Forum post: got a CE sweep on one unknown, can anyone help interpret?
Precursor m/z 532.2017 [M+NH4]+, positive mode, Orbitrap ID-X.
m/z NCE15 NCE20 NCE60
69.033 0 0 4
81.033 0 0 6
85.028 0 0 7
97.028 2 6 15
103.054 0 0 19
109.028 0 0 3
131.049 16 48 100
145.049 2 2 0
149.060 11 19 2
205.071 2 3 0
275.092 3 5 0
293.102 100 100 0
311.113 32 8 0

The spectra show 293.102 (C15H17O6+) as the strongest signal at low energy, with 131.049 (C9H7O+) taking its place at high energy.
Formula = C23H30O13
Class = Cinnamic acid esters
Smiles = CC(=O)OC1C(CO)OC(CO)(OC2OC(COC(=O)C=Cc3ccccc3)C(O)C(O)C2O)C1O
